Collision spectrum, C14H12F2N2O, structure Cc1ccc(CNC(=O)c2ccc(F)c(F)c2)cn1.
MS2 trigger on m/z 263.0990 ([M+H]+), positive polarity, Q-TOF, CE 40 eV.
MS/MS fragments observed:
77.0389 15
79.0546 11
106.0654 68
107.0728 30
113.0200 31
121.0761 10
141.0151 100
245.0888 11
